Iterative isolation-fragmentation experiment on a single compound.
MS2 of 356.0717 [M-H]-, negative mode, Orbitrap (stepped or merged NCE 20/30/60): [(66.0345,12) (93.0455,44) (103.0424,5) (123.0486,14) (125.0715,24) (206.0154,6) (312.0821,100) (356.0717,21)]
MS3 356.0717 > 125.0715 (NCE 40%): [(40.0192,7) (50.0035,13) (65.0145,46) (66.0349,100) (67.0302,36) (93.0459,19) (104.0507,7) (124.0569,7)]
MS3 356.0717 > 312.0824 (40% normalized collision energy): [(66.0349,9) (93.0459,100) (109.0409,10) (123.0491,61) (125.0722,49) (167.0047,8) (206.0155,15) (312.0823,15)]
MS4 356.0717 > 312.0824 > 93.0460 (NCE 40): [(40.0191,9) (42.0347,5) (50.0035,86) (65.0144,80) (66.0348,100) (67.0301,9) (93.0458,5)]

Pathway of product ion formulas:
C14H15FN3O5S- -(C8H6FNO4S)-> C6H9N2O-
C14H15FN3O5S- -(CO2)-> C13H15FN3O3S- -(C8H10FNO3S)-> C5H5N2-
Question: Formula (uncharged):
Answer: C14H16FN3O5S
Question: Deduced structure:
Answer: COCCn1cc(S(=O)(=O)Nc2c(F)ccc(C)c2C(=O)O)cn1
